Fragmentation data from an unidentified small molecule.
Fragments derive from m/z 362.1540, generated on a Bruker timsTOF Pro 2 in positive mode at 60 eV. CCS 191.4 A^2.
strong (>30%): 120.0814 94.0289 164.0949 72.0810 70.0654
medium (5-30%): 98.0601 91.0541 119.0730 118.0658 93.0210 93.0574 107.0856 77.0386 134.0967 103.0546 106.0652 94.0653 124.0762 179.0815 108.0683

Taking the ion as [M+H]+, the neutral mass is 362.1540 - 1.0073 = 361.1467 Da.
Of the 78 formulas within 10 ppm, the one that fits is C18H23N3O3S (+2.0 ppm, RDBE 9).
Main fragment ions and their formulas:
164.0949 C9H12N2O+, loss of C9H12NO2S
120.0814 C8H10N+, loss of C10H14N2O3S
119.0730 C8H9N+, loss of C10H15N2O3S
118.0658 C8H8N+, loss of C10H16N2O3S
98.0601 C5H8NO+, loss of C13H16N2O2S
94.0289 C5H4NO+, loss of C13H20N2O2S
91.0541 C7H7+, loss of C11H17N3O3S; benzyl/tropylium
72.0810 C4H10N+, loss of C14H14N2O3S
70.0654 C4H8N+, loss of C14H16N2O3S; pyrrolinium (proline/pyrrolidine immonium)
Parts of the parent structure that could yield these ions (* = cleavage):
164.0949 *c1c[nH]c(C(=O)N2CCCC2)c1
98.0601 *C(=O)N1CCCC1
94.0289 *C(=O)c1cc(*)c[nH]1
72.0810 *N1CCCC1
Answer: C18H23N3O3S, CC(C)c1ccc(NS(=O)(=O)c2c[nH]c(C(=O)N3CCCC3)c2)cc1
